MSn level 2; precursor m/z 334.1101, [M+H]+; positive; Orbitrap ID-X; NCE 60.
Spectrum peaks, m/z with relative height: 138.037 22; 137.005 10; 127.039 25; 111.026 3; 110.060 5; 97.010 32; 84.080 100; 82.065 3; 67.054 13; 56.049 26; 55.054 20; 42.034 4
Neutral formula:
C17H19NO4S
Can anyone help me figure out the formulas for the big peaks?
138.037 C7H8NS+, 127.039 C6H7O3+, 97.010 C5H5S+, 84.080 C5H10N+, 56.049 C3H6N+
Anyone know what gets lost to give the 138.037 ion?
C10H12O4
Class-specific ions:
84.080 = tetrahydropyridinium (piperidine type)
What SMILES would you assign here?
Cc1cc(OC2CCN(C(=O)Cc3ccsc3)CC2)cc(=O)o1
